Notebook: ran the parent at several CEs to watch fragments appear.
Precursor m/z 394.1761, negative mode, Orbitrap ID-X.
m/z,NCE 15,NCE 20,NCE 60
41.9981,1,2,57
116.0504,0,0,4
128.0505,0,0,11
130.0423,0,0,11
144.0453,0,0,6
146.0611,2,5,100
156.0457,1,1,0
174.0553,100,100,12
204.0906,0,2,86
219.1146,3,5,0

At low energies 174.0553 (C10H8NO2-) dominates the spectrum; 146.0611 (C9H8NO-) does so at high energies.
- State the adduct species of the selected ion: [M-H]-
- What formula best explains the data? C22H25N3O4
- Structure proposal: COc1ccc(C(=O)N2CCCC2)cc1NC(=O)NC1c2ccccc2CC1O
